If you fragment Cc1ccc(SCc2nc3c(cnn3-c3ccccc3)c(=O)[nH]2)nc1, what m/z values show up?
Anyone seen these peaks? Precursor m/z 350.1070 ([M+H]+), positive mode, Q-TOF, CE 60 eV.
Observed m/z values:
ions = [(198.0665, 70), (186.0664, 52), (144.0453, 45), (143.0611, 58), (125.0302, 59), (116.0500, 100), (81.0575, 47), (80.0498, 52)]
